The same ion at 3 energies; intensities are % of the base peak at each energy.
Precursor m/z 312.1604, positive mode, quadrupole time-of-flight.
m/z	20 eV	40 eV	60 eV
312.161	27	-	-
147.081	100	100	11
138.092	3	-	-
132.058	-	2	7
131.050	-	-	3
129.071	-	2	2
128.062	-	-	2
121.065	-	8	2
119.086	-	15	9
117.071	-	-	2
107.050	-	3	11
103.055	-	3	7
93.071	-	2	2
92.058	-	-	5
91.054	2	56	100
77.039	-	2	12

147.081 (C10H11O+) dominates at low energy and 91.054 (C7H7+) at high energy.
ADDUCT	[M+H]+
FORMULA	C19H21NO3
SMILES	CC1(C(=O)NCCc2cccc(O)c2)CCOc2ccccc21
